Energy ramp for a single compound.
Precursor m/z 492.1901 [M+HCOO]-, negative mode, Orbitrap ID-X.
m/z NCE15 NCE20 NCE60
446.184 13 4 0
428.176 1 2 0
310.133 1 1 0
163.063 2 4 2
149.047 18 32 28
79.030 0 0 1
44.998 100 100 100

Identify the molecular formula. C24H25N5O4. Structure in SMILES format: OC(CN(Cc1ccccc1)C(=O)Cn1cnc2c(cnn2C)c1=O)c1cccc(OC)c1.
